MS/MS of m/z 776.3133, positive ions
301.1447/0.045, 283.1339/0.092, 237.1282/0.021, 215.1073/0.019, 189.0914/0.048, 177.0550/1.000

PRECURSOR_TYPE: [M+NH4]+
Provide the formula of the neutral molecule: C38H46O16
Formula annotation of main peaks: 301.1447 C18H21O4+; 283.1339 C18H19O3+; 189.0914 C12H13O2+; 177.0550 C10H9O3+
Motif-indicating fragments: 177.0550 = feruloyl acylium
Rings/DBs: 16
Identify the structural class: Carbohydrates and carbohydrate conjugates
Predicted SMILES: COc1cc(C=CC(=O)OC2CC(OC(C)=O)C(OC(C)=O)C3C2CCC2C(=O)OC(c4ccoc4)CC23C)ccc1OC1OC(CO)C(O)C(O)C1O
Instrument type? Orbitrap ID-X
Energy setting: NCE 20
